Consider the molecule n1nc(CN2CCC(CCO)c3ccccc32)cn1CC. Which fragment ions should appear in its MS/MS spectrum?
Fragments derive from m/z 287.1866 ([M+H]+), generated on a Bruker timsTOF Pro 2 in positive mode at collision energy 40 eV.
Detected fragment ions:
132.0814(100)|144.0815(12)|146.0974(9)|168.0814(14)|169.0881(15)|170.0965(9)|177.1153(12)|214.1236(12)
